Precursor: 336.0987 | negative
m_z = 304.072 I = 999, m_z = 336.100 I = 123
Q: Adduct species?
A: [M-H]-
Q: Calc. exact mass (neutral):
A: 337.1063
Q: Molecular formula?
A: C18H15N3O4
Q: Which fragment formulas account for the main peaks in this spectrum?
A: 304.072 C17H10N3O3-
Q: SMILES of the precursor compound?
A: COC(=O)c1n[nH]cc1NC(=O)c1ccc(Oc2ccccc2)cc1
Q: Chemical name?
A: methyl 4-(4-phenoxybenzamido)-1H-pyrazole-3-carboxylate
Q: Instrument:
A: Bruker timsTOF Pro 2
Q: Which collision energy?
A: 20 eV
Q: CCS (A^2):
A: 201.8
